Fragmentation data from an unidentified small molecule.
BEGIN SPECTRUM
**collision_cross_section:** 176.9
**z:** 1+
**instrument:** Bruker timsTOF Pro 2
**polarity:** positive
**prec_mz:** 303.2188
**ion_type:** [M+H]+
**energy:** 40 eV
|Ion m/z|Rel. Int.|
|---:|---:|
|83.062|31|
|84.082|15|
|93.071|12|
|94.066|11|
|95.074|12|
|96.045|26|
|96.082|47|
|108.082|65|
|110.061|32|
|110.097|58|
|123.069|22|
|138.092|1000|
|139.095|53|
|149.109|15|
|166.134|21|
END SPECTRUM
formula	C17H26N4O
smiles	C1CCN(Cc2oc(C(C)C)nc2C)C(c2ccnn2C)C1
name	2-(1-methyl-1H-pyrazol-5-yl)-1-{[4-methyl-2-(propan-2-yl)-1,3-oxazol-5-yl]methyl}piperidine
